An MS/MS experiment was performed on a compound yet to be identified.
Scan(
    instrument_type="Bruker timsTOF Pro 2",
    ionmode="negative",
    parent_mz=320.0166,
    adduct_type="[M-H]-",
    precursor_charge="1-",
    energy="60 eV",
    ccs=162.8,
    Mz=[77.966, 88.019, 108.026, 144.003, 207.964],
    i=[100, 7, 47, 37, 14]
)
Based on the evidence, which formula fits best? C12H13ClFNO4S. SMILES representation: O=C(O)C1CCC(NS(=O)(=O)c2cc(F)ccc2Cl)C1.
